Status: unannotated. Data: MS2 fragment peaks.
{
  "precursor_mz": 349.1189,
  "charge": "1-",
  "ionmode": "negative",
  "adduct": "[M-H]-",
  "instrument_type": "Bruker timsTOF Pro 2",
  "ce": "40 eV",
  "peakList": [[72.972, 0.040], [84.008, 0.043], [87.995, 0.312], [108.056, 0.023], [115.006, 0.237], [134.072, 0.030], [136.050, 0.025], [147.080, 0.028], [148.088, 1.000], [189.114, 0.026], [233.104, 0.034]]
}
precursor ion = C15H18ClN6O2-
fragments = 233.104 C11H13N4O2-; 148.088 C8H10N3-; 134.072 C7H8N3-; 115.006 C4H4ClN2-; 84.008 C3H2NO2-
formula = C15H19ClN6O2
smiles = Cn1ncc(Cl)c1C(=O)NCC1CCC(c2nc(C3CC3)n[nH]2)O1
